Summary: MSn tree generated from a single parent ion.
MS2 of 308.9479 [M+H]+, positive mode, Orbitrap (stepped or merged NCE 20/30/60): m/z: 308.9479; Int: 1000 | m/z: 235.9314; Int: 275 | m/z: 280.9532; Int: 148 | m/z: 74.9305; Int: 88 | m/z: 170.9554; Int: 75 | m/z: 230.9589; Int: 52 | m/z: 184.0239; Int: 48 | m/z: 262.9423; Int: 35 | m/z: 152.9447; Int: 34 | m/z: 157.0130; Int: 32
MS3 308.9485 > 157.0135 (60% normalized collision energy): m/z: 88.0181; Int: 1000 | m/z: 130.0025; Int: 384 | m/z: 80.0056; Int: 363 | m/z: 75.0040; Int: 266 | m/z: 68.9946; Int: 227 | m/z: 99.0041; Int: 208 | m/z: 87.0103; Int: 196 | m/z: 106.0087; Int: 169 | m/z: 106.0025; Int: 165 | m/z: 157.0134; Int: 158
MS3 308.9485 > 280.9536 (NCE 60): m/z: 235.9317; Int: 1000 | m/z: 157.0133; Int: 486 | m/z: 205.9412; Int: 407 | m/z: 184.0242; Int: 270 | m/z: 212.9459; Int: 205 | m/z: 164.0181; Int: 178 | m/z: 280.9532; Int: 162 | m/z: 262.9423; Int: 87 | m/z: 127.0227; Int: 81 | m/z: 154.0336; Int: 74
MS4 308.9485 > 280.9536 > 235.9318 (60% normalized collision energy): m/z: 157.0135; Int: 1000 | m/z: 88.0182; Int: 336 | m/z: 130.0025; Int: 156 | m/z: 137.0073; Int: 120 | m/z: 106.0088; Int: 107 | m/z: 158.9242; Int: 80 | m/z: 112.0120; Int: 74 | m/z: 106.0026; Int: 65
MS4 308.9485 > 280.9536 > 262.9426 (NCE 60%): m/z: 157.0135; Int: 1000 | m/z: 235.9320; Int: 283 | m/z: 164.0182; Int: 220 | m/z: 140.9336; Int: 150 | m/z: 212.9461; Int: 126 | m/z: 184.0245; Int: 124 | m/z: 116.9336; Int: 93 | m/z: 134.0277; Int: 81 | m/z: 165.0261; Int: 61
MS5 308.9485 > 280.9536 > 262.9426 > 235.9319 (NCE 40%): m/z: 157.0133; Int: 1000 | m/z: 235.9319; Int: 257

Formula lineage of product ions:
C9H5BrF3N2O2+ -(CO)-> C8H5BrF3N2O+ -(CH3NO)-> C7H2BrF3N+
C9H5BrF3N2O2+ -(CO)-> C8H5BrF3N2O+ -(H2O)-> C8H3BrF3N2+ -(CHN)-> C7H2BrF3N+
{"formula": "C9H4BrF3N2O2", "smiles": "O=C(O)c1cn2cc(Br)cc(C(F)(F)F)c2n1"}
